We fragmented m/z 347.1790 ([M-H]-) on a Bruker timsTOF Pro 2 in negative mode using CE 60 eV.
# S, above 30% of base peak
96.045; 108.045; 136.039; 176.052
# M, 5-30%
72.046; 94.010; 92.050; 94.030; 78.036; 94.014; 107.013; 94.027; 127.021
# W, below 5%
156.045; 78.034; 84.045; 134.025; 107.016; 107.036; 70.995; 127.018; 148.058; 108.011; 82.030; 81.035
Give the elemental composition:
C16H26F2N2O4
Annotation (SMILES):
N(C)C(=O)CC1(O)CCCN(C(=O)C(F)(F)C2(O)CCCCC2)C1
